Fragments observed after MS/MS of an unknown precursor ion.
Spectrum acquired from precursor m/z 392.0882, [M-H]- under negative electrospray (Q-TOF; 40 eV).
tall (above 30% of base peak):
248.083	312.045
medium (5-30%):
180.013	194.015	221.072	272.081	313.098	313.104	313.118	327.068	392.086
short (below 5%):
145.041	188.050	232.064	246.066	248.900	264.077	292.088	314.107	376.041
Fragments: 327.068 C16H13N3O3S-, 312.045 C15H10N3O3S-, 248.083 C15H10N3O-
Formula: C18H17F2N3O3S
Groups: aniline nitrogen, benzene ring, pyrimidine
Smiles: CS(=O)(=O)c1ccc2ncnc(NCc3cccc(OCC(F)F)c3)c2c1
